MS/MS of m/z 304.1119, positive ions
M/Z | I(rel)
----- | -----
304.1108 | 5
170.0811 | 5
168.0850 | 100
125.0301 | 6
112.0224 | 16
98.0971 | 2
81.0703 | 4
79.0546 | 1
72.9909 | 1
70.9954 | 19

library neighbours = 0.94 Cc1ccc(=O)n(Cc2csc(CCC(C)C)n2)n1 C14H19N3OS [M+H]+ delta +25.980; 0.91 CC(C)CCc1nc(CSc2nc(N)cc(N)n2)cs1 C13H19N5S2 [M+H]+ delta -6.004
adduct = [M+H]+
candidate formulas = C23H13N (-0.6 ppm), C15H17N3O2S (+1.6 ppm), C14H22ClNO2S (-4.5 ppm), C16H18NO3P (+7.2 ppm), C9H22ClN3O4S (+8.8 ppm); 45 CHNOPSFCl formulas within 10 ppm
formula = C15H17N3O2S
smiles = CC(C)CCc1nc(Cn2c(=O)oc3cccnc32)cs1
instrument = Bruker timsTOF Pro 2
collision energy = 20/40/60 eV combined
ccs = 169.1
